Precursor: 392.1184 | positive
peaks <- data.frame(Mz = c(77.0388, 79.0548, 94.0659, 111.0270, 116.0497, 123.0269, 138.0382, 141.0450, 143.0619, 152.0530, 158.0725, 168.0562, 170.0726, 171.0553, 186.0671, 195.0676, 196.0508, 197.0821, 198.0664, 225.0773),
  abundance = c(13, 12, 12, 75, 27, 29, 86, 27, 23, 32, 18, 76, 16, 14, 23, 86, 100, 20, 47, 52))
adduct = [M+H]+
neutral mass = 391.1103
candidate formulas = C20H17N5O2S (+2.1 ppm), C14H19F2N5O4S (-3.7 ppm), C13H24Cl2FN3O5 (+8.7 ppm), C16H18F4N3O2P (+9.8 ppm); 139 CHNOPSFCl formulas within 10 ppm
formula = C20H17N5O2S
precursor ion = C20H18N5O2S+
fragments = 225.0773 C12H9N4O+; 197.0821 C11H9N4+; 196.0508 C11H6N3O+; 195.0676 C11H7N4+; 152.0530 C8H10NS+; 138.0382 C7H8NS+; 123.0269 C7H7S+; 111.0270 C6H7S+
groups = amide, benzene ring, thiophene, pyrazole, pyrimidine
smiles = O=C(Cn1cnc2c(cnn2-c2ccccc2)c1=O)N1CCc2sccc2C1
name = 5-(2-oxo-2-{4H,5H,6H,7H-thieno[3,2-c]pyridin-5-yl}ethyl)-1-phenyl-1H,4H,5H-pyrazolo[3,4-d]pyrimidin-4-one
instrument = Bruker timsTOF Pro 2
collision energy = 60 eV
ccs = 199.9
